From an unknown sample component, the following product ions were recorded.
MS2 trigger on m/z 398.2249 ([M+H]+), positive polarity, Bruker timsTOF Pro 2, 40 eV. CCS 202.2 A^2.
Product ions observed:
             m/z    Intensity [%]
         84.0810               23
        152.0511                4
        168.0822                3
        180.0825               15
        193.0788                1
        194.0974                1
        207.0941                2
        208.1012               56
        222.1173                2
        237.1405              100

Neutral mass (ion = [M+H]+): 398.2249 - 1.0073 = 397.2176 Da.
Taking C23H28FN3O2 from the 57 candidates at 10 ppm (+2.7 ppm error, RDBE 11).
Product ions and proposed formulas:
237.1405 C13H18FN2O+, loss of C10H11NO
208.1012 C11H13FN2O+, loss of C12H16NO
180.0825 C10H11FNO+, loss of C13H18N2O
152.0511 C8H7FNO+, loss of C15H22N2O
84.0810 C5H10N+, loss of C18H19FN2O2
Q: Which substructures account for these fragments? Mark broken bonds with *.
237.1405 *C(C)N1CCN(c2ccc(F)cc2OC)CC1
208.1012 *N1CCN(c2ccc(F)cc2OC)CC1
Assigned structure COc1cc(F)ccc1N1CCN(C(C)C(=O)N2CCc3ccccc3C2)CC1; molecular formula C23H28FN3O2.
Other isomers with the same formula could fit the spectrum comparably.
